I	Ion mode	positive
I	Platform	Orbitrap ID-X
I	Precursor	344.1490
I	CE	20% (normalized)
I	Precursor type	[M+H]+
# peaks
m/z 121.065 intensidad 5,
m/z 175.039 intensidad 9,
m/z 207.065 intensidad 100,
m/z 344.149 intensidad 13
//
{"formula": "C19H21NO5", "fragments": "207.065 C11H11O4+; 175.039 C10H7O3+; 121.065 C8H9O+", "class": "Phenylpropanoids and polyketides / Cinnamic acids and derivatives", "name": "N-Trans-Sinapoyltyramine", "smiles": "COc1cc(C=CC(=O)NCCc2ccc(O)cc2)cc(OC)c1O", "reported_from": "Raphanus sativus, Lindera glauca"}
